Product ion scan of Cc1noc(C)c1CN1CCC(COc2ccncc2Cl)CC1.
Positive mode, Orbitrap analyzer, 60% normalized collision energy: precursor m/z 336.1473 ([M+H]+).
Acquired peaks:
68.049 100 / 98.096 26 / 110.060 25 / 227.095 5 / 43.018 5 /
42.034 2 / 56.049 2
